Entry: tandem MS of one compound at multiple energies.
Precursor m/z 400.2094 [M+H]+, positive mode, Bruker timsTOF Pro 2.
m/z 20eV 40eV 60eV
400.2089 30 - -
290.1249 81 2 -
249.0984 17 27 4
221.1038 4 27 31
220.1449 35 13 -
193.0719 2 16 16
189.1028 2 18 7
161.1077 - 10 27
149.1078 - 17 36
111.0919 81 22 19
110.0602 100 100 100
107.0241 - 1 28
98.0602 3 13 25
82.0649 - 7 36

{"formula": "C19H25N7O3", "smiles": "Cc1nn(C)c(C)c1C1C(CNc2c(C#N)c(=O)n(C)c(=O)n2C)CC(=O)N1C"}
